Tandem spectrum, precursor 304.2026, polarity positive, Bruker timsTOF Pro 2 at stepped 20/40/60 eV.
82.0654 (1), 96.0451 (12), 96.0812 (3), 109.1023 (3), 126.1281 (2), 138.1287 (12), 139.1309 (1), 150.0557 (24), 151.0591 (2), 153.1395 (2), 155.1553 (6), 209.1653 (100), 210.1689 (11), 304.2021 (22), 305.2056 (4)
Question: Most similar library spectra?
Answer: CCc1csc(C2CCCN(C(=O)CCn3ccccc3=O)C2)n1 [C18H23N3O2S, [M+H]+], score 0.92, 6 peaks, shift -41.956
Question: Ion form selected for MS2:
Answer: [M+H]+
Question: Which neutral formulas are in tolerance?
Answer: C17H25N3O2 (+2.1 ppm), C15H30NO3P (-3.3 ppm), C16H30ClNO2 (-3.9 ppm), C12H26ClN7 (+5.0 ppm), C10H22FN9O (+7.2 ppm); 10 CHNOPSFCl formulas within 10 ppm
Question: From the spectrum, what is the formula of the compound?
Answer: C17H25N3O2
Question: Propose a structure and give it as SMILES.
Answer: CC1CC2(CCNCC2)CN1C(=O)CCn1ccccc1=O
